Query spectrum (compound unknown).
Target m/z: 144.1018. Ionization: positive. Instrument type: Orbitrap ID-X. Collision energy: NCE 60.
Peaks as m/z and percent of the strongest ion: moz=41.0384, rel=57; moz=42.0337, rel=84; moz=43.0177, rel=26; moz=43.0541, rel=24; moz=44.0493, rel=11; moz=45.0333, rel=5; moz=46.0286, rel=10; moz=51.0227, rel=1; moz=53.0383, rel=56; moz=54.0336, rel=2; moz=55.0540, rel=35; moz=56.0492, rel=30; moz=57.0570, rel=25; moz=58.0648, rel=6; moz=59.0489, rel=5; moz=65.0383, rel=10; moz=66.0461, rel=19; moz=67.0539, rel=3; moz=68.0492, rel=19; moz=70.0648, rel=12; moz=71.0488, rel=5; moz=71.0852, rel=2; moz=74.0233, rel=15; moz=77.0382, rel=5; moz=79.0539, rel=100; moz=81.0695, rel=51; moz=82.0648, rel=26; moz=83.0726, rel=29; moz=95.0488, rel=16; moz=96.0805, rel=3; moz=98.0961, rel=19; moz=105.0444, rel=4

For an [M+H]+ ion, the uncharged species has mass 144.1018 - 1.0073 = 143.0945 Da.
The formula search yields C7H13NO2 as the only fit within 5 ppm (error -0.7 ppm; RDBE 2).
Assigned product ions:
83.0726 C5H9N+, loss of C2H5O2
82.0648 C5H8N+, loss of C2H6O2
81.0695 C6H9+, loss of CH5NO2
79.0539 C6H7+, loss of CH7NO2
56.0492 C3H6N+, loss of C4H8O2
55.0540 C4H7+, loss of C3H7NO2
53.0383 C4H5+, loss of C3H9NO2
42.0337 C2H4N+, loss of C5H10O2
41.0384 C3H5+, loss of C4H9NO2
Substructure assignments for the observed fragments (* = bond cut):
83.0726 *C(N)C(*)C1CC1
82.0648 *C(N)C(*)C1CC1
81.0695 *C(*)C(C)C1CC1
79.0539 *C(*)C(C)C1CC1
Answer: C7H13NO2; C7H13NO2; CC(C1CC1)C(N)C(=O)O
Positional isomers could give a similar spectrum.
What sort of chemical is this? Organic acids and derivatives > Carboxylic acids and derivatives
